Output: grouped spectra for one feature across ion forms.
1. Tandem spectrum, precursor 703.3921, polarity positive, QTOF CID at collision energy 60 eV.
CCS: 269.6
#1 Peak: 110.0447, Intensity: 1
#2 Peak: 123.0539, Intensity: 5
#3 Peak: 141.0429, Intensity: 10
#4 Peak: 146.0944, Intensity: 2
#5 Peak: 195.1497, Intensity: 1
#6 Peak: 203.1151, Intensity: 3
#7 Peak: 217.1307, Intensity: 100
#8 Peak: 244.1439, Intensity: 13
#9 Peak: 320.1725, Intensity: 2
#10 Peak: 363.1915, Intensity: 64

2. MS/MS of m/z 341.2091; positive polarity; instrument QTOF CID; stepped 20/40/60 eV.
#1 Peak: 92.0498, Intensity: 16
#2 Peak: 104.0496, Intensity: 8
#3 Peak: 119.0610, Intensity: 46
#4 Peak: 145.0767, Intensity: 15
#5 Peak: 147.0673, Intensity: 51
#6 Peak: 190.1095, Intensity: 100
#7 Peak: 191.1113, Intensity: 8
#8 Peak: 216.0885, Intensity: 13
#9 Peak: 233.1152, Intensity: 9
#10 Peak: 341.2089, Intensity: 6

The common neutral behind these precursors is 340.2014 from 703.3921 as [2M+Na]+; 340.2018 from 341.2091 as [M+H]+.
{"formula": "C18H24N6O", "fragments": "from the [M+H]+ precursor, 216.0885 C10H10N5O+; 190.1095 C9H12N5+; 147.0673 C7H7N4+; 119.0610 C7H7N2+; 92.0498 C6H6N+", "smiles": "CC(NC(=O)NCCC1=CCCCC1)c1nnnn1-c1ccccc1", "name": "1-[2-(cyclohex-1-en-1-yl)ethyl]-3-[1-(1-phenyl-1H-1,2,3,4-tetrazol-5-yl)ethyl]urea"}
